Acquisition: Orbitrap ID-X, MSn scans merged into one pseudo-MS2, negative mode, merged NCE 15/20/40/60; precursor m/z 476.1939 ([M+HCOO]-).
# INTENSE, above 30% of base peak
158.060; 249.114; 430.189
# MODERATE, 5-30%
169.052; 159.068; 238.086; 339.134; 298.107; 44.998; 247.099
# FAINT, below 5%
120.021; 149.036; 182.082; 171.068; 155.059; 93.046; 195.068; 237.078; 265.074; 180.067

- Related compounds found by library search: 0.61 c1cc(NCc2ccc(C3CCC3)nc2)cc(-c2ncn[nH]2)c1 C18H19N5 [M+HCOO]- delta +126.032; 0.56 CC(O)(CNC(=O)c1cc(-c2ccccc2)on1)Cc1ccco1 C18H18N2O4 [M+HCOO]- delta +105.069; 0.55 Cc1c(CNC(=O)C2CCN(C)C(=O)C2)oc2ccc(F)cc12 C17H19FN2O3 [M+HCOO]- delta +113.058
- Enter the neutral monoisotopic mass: 431.1957
- Formula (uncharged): C24H25N5O3
- Fragment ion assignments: 430.189 C24H24N5O3-, 237.078 C13H9N4O-, 195.068 C11H7N4-
- What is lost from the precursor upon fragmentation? CH2O2 (formic acid from the adduct) to 430.189
- Give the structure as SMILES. COCCNC(=O)Cc1c(C)n(Cc2ccccc2)c2nc(-c3ccccc3)nn2c1=O
- Best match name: 2-{4-BENZYL-5-METHYL-7-OXO-2-PHENYL-4H,7H-[1,2,4]TRIAZOLO[1,5-A]PYRIMIDIN-6-YL}-N-(2-METHOXYETHYL)ACETAMIDE
